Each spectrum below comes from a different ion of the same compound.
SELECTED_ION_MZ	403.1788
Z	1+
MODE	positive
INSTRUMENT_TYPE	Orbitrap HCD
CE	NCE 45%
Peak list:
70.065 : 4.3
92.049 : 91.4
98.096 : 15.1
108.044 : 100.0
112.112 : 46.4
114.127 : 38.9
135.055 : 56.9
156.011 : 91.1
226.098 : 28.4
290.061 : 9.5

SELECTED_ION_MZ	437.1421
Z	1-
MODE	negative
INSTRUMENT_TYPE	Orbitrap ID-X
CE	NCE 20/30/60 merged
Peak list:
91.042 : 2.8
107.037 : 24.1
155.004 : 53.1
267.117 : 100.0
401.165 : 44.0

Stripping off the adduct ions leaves 402.1715 from 403.1788 as [M+H]+, 402.1727 from 437.1421 as [M+Cl]-.
Formula: C20H26N4O3S
Fragments: from the [M+H]+ precursor, 156.011 C6H6NO2S+, 135.055 C7H7N2O+, 114.127 C7H16N+, 112.112 C7H14N+, 92.049 C6H6N+
Smiles: CC1CC(C)CN(S(=O)(=O)c2ccc(NC(=O)NCc3cccnc3)cc2)C1
